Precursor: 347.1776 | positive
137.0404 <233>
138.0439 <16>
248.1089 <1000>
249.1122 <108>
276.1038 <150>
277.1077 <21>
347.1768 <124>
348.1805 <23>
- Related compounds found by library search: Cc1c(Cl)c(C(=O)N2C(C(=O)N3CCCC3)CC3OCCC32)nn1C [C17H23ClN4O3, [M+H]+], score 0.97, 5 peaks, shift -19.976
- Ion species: [M+H]+
- Monoisotopic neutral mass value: 346.1693
- Based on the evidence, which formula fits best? C19H23FN2O3
- Peak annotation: 276.1038 C15H15FNO3+, 248.1089 C14H15FNO2+, 137.0404 C8H6FO+
- Substructures: amide, benzene ring, pyrrolidine, aryl fluoride
- SMILES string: Cc1cc(C(=O)N2C(C(=O)N3CCCC3)CC3OCCC32)ccc1F
- MS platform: Bruker timsTOF Pro 2
- Energy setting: 20 eV
- CCS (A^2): 179.9
